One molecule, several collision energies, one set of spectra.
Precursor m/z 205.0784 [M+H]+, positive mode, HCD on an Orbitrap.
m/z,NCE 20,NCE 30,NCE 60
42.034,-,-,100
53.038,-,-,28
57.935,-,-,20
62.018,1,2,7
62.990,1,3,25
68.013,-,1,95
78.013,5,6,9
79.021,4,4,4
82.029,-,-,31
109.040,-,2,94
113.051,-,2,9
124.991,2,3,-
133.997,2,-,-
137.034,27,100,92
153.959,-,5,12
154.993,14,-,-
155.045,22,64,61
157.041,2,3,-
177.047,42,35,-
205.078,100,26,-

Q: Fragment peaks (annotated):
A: 177.047 C6H7F2N2O2+, 137.034 C6H5N2O2+, 109.040 C5H5N2O+
Q: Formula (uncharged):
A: C8H10F2N2O2
Q: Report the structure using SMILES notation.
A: CCn1nc(C)c(C(=O)O)c1C(F)F
Q: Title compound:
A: 5-(difluoromethyl)-1-ethyl-3-methyl-1H-pyrazole-4-carboxylic acid
